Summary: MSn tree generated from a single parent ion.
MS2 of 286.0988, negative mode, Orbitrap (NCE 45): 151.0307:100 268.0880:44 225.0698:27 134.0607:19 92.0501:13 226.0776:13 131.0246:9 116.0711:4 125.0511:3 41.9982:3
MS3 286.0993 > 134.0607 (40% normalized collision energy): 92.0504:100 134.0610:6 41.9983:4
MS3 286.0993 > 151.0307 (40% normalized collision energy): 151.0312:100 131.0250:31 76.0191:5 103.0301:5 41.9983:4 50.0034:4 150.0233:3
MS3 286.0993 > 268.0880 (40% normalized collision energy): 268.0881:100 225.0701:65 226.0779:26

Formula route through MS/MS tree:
C15H13FN3O2- -(C7H5FN2O)-> C8H8NO-
C15H13FN3O2- -(H2O)-> C15H11FN3O-
1. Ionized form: [M-H]-
2. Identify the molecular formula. C15H14FN3O2
3. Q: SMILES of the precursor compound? CC(=O)Nc1ccc(C(=O)Nc2ccc(F)cc2N)cc1
